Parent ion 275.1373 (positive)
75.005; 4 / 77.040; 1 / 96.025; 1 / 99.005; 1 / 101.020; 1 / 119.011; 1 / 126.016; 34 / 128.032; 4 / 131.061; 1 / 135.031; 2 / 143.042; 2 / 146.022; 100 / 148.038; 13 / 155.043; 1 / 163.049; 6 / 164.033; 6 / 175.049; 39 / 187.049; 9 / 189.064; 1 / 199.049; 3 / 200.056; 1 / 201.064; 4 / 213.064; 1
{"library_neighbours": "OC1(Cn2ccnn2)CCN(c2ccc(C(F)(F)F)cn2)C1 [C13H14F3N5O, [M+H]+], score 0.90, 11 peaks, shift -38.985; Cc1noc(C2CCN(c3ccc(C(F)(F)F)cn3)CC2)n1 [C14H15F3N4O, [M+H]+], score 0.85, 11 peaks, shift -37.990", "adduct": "[M+H]+", "formula": "C13H17F3N2O", "fragments": "175.049 C7H6F3N2+; 148.038 C6H5F3N+; 146.022 C6H3F3N+", "smiles": "CC1CCC(CO)CN1c1ccc(C(F)(F)F)cn1", "instrument": "Bruker timsTOF Pro 2", "collision_energy": "60 eV", "ccs": "159.2"}
